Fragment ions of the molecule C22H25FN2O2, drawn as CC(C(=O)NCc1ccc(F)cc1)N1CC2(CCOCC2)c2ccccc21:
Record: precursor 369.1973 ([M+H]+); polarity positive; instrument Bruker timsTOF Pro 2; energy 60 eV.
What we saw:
106.0661:5
117.0580:4
118.0658:5
130.0665:52
132.0814:9
143.0754:21
144.0821:36
146.0976:5
156.0824:15
157.0892:25
158.0970:21 (C11H12N+)
168.0818:8 (C9H11FNO+)
169.0888:4 (C12H11N+)
170.0975:29
172.1128:14
182.0975:6 (C10H13FNO+)
183.1044:7 (C13H13N+)
186.1288:5
188.1079:14
216.1393:100
